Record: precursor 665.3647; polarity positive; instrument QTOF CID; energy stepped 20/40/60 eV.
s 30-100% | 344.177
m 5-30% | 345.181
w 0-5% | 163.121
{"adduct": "[2M+Na]+", "formula": "C17H27N3OS", "fragments": "344.177 C17H27N3NaOS+", "smiles": "Cc1cc(C(C)NC(=O)N2CCC(N3CCCC3)C2)c(C)s1", "name": "N-[1-(2,5-dimethylthiophen-3-yl)ethyl]-[1,3'-bipyrrolidine]-1'-carboxamide"}
